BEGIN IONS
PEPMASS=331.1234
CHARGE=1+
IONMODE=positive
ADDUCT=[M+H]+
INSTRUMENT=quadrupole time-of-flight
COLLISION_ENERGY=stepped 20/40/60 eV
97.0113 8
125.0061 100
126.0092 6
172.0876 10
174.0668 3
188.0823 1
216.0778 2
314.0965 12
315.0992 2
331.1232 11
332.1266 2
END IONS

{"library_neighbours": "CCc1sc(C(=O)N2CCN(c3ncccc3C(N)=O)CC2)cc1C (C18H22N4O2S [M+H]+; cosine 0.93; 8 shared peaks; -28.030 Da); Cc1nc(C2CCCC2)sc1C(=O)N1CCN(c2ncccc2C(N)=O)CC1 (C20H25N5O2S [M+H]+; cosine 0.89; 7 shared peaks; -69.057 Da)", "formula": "C16H18N4O2S", "fragments": "314.0965 C16H16N3O2S+, 174.0668 C9H8N3O+, 172.0876 C10H10N3+, 125.0061 C6H5OS+, 97.0113 C5H5S+", "rdbe": "10", "smiles": "Cc1ccsc1C(=O)N1CCN(c2ncccc2C(N)=O)CC1"}
